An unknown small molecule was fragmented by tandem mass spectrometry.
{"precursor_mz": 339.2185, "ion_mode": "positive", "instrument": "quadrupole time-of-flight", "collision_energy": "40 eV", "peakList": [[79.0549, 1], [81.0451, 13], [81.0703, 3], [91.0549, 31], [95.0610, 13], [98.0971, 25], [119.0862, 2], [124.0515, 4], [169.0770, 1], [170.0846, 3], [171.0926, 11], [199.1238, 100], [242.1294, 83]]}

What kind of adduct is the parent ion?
[M+H]+
neutral_monoisotopic_mass:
338.2107
Formula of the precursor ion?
C20H27N4O+
Write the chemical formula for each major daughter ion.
242.1294 C14H16N3O+, 199.1238 C13H15N2+, 124.0515 C5H6N3O+, 98.0971 C6H12N+, 95.0610 C5H7N2+, 91.0549 C7H7+, 81.0703 C6H9+, 81.0451 C4H5N2+
Fragment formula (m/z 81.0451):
C4H5N2+
Which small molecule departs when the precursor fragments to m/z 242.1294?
C6H11N
Anything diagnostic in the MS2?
91.0549 = benzyl/tropylium
Anyone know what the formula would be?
C20H26N4O
Number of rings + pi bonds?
10
Which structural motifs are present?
urea; benzene ring; piperidine; pyrrolidine; imidazole
SMILES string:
O=C(NCc1nccn1CCCc1ccccc1)N1CC2CCC1C2
